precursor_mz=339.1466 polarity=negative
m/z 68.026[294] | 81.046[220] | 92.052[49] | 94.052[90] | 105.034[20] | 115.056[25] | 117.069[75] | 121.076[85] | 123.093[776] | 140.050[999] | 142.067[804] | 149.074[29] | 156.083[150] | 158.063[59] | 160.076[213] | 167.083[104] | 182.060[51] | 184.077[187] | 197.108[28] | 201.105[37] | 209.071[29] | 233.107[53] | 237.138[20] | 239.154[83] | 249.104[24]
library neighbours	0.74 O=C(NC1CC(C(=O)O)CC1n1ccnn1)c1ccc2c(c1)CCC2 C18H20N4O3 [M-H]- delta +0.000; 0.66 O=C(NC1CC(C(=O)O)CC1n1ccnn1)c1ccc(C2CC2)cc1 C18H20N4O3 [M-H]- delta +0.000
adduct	[M-H]-
formula	C18H20N4O3
fragments	142.067 C10H8N-, 140.050 C10H6N-, 68.026 C2H2N3-
smiles	O=C(NC1CC(C(=O)O)CC1n1ccnn1)c1cccc2c1CCC2
instrument	Bruker timsTOF Pro 2
collision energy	60 eV
ccs	182.8
